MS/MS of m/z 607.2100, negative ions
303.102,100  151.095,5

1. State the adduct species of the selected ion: [2M-H]-
2. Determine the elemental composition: C15H17ClN4O
3. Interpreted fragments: 303.102 C15H16ClN4O-
4. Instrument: Bruker timsTOF Pro 2
5. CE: 20 eV
6. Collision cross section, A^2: 265.1
